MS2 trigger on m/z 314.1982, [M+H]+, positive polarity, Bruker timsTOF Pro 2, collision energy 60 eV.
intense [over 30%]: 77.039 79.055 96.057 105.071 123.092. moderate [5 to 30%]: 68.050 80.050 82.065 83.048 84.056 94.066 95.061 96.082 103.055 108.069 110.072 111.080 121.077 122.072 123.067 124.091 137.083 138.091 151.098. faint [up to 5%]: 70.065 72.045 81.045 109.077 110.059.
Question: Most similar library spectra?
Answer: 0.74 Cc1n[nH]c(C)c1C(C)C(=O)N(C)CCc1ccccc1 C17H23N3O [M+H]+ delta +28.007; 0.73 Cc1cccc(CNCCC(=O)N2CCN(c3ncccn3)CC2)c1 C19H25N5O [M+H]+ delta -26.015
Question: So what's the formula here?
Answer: C17H23N5O
Question: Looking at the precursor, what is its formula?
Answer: C17H24N5O+
Question: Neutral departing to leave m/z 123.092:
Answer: C10H13N3O
Question: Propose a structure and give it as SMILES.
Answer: Cc1nnc2n1CCN(CCC(=O)NC(C)c1ccccc1)C2
Question: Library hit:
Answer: 3-{3-methyl-5H,6H,7H,8H-[1,2,4]triazolo[4,3-a]pyrazin-7-yl}-N-(1-phenylethyl)propanamide
